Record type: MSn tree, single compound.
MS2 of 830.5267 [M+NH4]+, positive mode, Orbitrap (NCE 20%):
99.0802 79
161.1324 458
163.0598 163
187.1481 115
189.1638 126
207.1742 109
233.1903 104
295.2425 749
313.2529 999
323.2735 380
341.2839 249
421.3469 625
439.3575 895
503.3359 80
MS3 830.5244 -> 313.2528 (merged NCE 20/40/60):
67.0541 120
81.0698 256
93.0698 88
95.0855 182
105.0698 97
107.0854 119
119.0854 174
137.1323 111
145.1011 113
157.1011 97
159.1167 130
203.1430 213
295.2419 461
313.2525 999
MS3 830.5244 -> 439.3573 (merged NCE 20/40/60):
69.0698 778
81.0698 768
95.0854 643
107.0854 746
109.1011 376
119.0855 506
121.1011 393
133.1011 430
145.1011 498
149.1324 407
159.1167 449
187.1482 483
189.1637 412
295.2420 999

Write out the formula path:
C43H76NO14+ -(C21H43NO13)-> C22H33O+
C43H76NO14+ -(C13H29NO12)-> C30H47O2+
Formula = C43H72O14
Class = Steroids and steroid derivatives / Steroidal glycosides
Np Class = Terpenoids / Triterpenoids
Name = Karaviloside V
Smiles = COC1C=C2C(CCC(OC3OC(CO)C(O)C(O)C3O)C2(C)C)C2(C)CCC3(C)C(C(C)C(O)C(C=C(C)C)OC4OC(CO)C(O)C(O)C4O)CCC3(C)C12
Main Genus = Momordica
